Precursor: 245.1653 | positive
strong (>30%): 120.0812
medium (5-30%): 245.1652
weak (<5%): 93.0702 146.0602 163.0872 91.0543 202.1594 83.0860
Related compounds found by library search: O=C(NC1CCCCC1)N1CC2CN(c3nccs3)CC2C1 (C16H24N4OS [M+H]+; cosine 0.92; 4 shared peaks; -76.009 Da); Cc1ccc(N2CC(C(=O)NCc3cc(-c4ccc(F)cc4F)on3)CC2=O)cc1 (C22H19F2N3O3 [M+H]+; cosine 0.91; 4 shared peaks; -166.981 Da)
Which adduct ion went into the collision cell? [M+H-H2O]+
Which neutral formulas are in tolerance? C8H22N8S (-0.9 ppm), C15H22N2O2 (+1.8 ppm), C12H23FN2O3 (-2.6 ppm), C8H19FN8O (+7.6 ppm); 7 CHNOPSFCl formulas within 10 ppm
Elemental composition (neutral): C15H22N2O2
Give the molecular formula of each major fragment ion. 120.0812 C8H10N+; 93.0702 C7H9+
Assigned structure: O=C(NCc1ccccc1CO)NCC1CCCC1
Instrument: Bruker timsTOF Pro 2
CE: 20 eV
Collision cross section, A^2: 160.6
